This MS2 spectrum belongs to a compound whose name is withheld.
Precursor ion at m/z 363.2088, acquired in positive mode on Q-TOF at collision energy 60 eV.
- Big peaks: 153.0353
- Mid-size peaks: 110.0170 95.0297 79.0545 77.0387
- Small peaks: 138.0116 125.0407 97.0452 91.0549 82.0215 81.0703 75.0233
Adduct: [M+H]+
Formula: C20H27FN2O3
Smiles: COc1ccc(C(=O)N2CCN(C(=O)CCC3CCCC3)CC2)c(F)c1
